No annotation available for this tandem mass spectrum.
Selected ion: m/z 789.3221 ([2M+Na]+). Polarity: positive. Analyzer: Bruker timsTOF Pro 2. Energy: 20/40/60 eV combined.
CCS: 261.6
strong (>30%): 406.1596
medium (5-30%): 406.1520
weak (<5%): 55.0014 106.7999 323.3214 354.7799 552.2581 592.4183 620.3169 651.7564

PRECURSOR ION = C36H52F2N6NaO6S2+
FORMULA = C18H26FN3O3S
GROUPS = amide, tertiary amine, sulfonamide, benzene ring, piperidine, piperazine, aryl fluoride
SMILES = CC1CCCN(CC(=O)N2CCN(S(=O)(=O)c3ccccc3F)CC2)C1
